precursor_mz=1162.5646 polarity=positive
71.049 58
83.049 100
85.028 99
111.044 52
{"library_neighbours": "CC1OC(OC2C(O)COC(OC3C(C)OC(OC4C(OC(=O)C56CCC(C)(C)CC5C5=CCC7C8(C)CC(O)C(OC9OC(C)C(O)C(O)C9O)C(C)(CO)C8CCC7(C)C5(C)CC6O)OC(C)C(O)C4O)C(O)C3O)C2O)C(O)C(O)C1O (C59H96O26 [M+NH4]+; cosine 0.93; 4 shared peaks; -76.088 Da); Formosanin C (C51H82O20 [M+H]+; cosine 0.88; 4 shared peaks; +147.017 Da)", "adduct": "[M+NH4]+", "formula": "C55H84O25", "fragments": "111.044 C6H7O2+, 85.028 C4H5O2+, 83.049 C5H7O+, 71.049 C4H7O+", "class": "Prenol lipids / Terpene glycosides", "smiles": "CC(=O)OC1C(C)OC(OC(=O)C23CCC(C)(C)CC2C2=CCC4C5(C)CC(O)C(OC6OC(C(=O)O)C(O)C(O)C6O)C(C)(C(=O)O)C5CCC4(C)C2(C)CC3)C(OC2OC(C)C(O)C(O)C2O)C1OC1OCC(O)(CO)C1O", "instrument": "Orbitrap ID-X", "collision_energy": "60% (normalized)"}
